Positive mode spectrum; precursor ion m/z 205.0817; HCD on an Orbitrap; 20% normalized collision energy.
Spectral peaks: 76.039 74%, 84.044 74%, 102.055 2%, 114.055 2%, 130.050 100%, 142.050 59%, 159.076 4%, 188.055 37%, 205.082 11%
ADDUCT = [M+H]+
PRECURSOR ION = C7H13N2O5+
NEUTRAL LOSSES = H3N (ammonia) to 188.055, C2H5NO2 (glycine) to 130.050, C5H7NO3 (pyroglutamic acid) to 76.039
FORMULA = C7H12N2O5
NP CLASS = Amino acids and Peptides > Small peptides
GROUPS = carboxylic acid, amide, primary amine
NAME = gamma-Glu-Gly
SMILES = C(=O)(O)CNC(=O)CCC(N)C(=O)O
REPORTED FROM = Dietes robinsoniana, Dietes iridioides, Dietes bicolor, Agaricus bisporus
